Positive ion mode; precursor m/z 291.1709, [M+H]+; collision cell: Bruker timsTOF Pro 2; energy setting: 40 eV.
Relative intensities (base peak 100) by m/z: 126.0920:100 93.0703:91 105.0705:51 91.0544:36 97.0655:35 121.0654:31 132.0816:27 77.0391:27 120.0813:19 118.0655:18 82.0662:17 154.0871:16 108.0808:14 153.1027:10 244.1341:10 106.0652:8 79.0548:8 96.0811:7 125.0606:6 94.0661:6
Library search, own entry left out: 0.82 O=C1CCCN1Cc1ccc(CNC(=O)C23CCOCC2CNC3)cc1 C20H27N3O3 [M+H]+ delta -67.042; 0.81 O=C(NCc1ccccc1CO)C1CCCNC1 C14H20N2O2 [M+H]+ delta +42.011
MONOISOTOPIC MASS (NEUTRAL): 290.1630
Which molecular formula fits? C16H22N2O3
Assign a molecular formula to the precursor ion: C16H23N2O3+
Annotate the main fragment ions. 126.0920 C7H12NO+; 105.0705 C8H9+; 97.0655 C6H9O+; 93.0703 C7H9+; 91.0544 C7H7+
Which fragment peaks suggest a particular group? 91.0544 = benzyl/tropylium, 77.0391 = phenyl
Tentative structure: O=C(NCc1ccccc1CO)C12CCOCC1CNC2
Annotated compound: (3aS,7aS)-N-{[2-(hydroxymethyl)phenyl]methyl}-octahydropyrano[3,4-c]pyrrole-7a-carboxamide
